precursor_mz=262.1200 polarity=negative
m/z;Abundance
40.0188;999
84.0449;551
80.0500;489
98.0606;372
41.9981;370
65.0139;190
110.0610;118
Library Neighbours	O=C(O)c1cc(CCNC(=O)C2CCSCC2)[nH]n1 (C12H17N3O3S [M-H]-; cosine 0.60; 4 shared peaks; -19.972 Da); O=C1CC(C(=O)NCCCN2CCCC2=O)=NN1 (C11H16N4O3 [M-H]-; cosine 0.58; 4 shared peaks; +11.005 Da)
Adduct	[M-H]-
Formula	C13H17N3O3
Fragments	110.0610 C6H8NO-; 98.0606 C5H8NO-; 84.0449 C4H6NO-; 80.0500 C5H6N-; 65.0139 C3HN2-; 41.9981 CNO-; 40.0188 C2H2N-
Diagnostic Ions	41.9981 = cyanate
Smiles	O=C(O)c1cc(C2CCN(C(=O)C3CC3)CC2)[nH]n1
Instrument	Orbitrap ID-X
Collision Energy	NCE 60%
